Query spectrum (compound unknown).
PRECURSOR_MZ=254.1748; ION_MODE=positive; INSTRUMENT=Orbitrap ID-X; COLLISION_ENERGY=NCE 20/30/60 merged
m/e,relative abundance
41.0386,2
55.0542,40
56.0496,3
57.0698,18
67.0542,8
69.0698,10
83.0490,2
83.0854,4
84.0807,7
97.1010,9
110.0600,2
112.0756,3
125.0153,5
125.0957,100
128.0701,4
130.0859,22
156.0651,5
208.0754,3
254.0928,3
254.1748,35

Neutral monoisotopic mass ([M+H]+): 254.1748 - 1.0073 = 253.1675 Da
5 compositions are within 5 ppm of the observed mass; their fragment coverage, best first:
C14H23NO3 -1.1 ppm, 97%
C8H24N5O2P +3.0 ppm, 46%
C12H25F2NS -0.2 ppm, 39%
C7H23N7OS -3.8 ppm, 38%
C9H24ClN5O +2.3 ppm, 9%
Top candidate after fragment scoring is C14H23NO3 at -1.1 ppm with RDBE 4.
Assign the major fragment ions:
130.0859 C6H12NO2+, loss of C8H12O
125.0957 C8H13O+, loss of C6H11NO2
97.1010 C7H13+, loss of C7H11NO3
69.0698 C5H9+, loss of C9H15NO3
67.0542 C5H7+, loss of C9H17NO3
57.0698 C4H9+, loss of C10H15NO3; butyl cation
55.0542 C4H7+, loss of C10H17NO3
Interpreted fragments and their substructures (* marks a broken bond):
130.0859 *N1CCC(C(=O)O)CC1
125.0957 *C(=O)C1C(C)(C)C1(C)C
97.1010 *C1C(C)(C)C1(C)C
Best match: CC1(C)C(C(=O)N2CCC(C(=O)O)CC2)C1(C)C [C14H23NO3]
